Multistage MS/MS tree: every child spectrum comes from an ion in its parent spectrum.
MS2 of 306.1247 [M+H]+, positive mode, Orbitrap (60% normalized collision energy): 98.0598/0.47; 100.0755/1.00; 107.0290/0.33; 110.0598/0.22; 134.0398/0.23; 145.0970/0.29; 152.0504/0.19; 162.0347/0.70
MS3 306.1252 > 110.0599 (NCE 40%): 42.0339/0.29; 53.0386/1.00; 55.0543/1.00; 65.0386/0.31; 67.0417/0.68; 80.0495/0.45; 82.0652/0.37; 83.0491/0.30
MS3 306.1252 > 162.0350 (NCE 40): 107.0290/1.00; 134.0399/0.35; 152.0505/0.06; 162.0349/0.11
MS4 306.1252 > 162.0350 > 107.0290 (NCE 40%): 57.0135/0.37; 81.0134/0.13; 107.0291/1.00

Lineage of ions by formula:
C15H17FN3O3+ -(C9H9FN2O2)-> C6H8NO+
C15H17FN3O3+ -(C6H12N2O2)-> C9H5FNO+ -(C2HNO)-> C7H4F+
Formula: C15H16FN3O3
Smiles: NC(=O)C1(O)CCN(C(=O)c2cc3c(F)cccc3[nH]2)CC1
